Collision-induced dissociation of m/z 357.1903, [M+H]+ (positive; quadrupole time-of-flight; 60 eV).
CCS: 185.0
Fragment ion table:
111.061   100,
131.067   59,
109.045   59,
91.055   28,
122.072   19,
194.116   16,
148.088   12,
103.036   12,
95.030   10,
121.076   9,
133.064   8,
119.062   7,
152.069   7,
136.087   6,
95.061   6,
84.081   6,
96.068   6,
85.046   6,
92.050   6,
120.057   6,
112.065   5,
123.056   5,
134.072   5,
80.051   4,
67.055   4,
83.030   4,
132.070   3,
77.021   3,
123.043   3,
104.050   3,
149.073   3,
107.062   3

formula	C17H23F3N4O
smiles	Cc1c(-c2cc(CN(C)C3CCCCC3C(F)(F)F)on2)cnn1C
